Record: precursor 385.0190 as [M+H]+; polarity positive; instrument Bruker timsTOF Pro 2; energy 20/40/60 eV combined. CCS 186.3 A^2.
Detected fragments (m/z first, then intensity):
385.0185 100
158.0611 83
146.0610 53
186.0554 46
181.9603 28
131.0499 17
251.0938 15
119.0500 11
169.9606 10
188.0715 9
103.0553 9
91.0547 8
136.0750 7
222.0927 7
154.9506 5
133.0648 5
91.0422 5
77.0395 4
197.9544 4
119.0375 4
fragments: 186.0554 C11H8NO2+, 181.9603 C7H5BrN+, 158.0611 C10H8NO+, 146.0610 C9H8NO+, 119.0500 C8H7O+
formula: C18H13BrN2O3
groups: amide, benzene ring, aryl bromide
smiles: O=C(Nc1ccccc1Br)c1cc(-c2ccc3c(c2)CCO3)no1
